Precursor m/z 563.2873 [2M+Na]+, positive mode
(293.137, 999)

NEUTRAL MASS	270.1481
FORMULA	C15H18N4O
FRAGMENTS	293.137 C15H18N4NaO+
INSTRUMENT	Bruker timsTOF Pro 2
COLLISION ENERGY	20 eV
CCS	229.5
